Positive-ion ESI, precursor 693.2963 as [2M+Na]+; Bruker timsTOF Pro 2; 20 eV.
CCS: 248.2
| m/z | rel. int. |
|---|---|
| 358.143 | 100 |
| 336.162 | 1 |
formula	C18H22FNO4
